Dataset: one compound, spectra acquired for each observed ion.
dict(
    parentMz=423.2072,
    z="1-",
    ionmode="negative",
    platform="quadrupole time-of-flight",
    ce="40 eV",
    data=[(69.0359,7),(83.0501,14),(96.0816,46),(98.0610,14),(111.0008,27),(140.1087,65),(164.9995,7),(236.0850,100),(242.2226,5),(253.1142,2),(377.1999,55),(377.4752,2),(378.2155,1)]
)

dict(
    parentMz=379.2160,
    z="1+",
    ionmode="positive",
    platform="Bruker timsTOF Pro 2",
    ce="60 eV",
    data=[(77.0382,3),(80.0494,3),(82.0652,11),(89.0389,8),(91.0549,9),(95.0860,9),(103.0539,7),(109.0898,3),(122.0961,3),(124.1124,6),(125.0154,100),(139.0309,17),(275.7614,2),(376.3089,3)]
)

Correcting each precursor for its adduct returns 378.2090 from 423.2072 as [M+HCOO]-, 378.2087 from 379.2160 as [M+H]+.
- Molecular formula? C21H31ClN2O2
- Annotated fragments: from the [M+H]+ precursor, 139.0309 C8H8Cl+, 125.0154 C7H6Cl+, 95.0860 C7H11+, 91.0549 C7H7+, 82.0652 C5H8N+
- Proposed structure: CC(C)(C)CC(NC(=O)N1CCC(O)(C2CC2)CC1)c1ccc(Cl)cc1
